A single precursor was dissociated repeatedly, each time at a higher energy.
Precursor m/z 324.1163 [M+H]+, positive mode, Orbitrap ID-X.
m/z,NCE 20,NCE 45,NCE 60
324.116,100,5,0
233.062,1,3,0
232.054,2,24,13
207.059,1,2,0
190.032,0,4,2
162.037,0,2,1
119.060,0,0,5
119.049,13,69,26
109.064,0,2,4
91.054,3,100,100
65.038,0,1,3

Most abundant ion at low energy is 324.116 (C18H18N3OS+); at high energy it is 91.054 (C7H7+).
Fragments	232.054 C11H10N3OS+, 119.049 C8H7O+, 91.054 C7H7+
Formula	C18H17N3OS
Smiles	Cc1ccc(C(=O)c2sc(NCc3ccccc3)nc2N)cc1
